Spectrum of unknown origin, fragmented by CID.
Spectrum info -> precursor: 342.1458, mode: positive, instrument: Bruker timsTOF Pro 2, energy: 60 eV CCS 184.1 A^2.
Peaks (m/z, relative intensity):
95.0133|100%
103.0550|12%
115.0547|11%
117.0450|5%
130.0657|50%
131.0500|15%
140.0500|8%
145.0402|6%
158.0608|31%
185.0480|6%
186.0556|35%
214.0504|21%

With [M+H]+ as the ion type, we get M = 342.1458 - 1.0073 = 341.1385.
Formula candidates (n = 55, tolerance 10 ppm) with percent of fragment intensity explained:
C11H19N9O2S +0.8 ppm, 93%
C18H19N3O4 +2.8 ppm, 100%
C12H20N7O3P +5.9 ppm, 93%
On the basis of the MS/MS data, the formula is C18H19N3O4 (+2.8 ppm; 11 rings and double bonds).
Fragment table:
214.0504 C12H8NO3+, loss of C6H12N2O
186.0556 C11H8NO2+, loss of C7H12N2O2
185.0480 C11H7NO2+, loss of C7H13N2O2
158.0608 C10H8NO+, loss of C8H12N2O3
145.0402 C8H5N2O+, loss of C10H15NO3
140.0500 C10H6N+, loss of C8H14N2O4
131.0500 C9H7O+, loss of C9H13N3O3
130.0657 C9H8N+, loss of C9H12N2O4
95.0133 C5H3O2+, loss of C13H17N3O2
Fragment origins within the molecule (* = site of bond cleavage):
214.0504 *C(=O)c1cccc(NC(=O)c2ccco2)c1
186.0556 *c1cccc(NC(=O)c2ccco2)c1
185.0480 *c1cccc(NC(=O)c2ccco2)c1
95.0133 *C(=O)c1ccco1
With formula C18H19N3O4, the structure that explains the spectrum is CC1(C)C(=O)NCCN1C(=O)c1cccc(NC(=O)c2ccco2)c1.
